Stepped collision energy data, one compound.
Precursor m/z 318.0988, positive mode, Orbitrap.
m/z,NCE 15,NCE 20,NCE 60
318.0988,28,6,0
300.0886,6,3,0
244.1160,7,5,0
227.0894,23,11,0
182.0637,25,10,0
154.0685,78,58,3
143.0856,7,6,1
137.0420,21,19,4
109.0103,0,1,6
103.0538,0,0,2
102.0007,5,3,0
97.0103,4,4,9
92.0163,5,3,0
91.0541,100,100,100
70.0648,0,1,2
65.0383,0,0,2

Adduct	[M+H]+
Fragments	182.0637 C9H12NOS+; 154.0685 C8H12NS+; 137.0420 C8H9S+; 91.0541 C7H7+
Formula	C17H19NOS2
Smiles	O=C(CSCc1ccccc1)NCC1(c2ccsc2)CC1
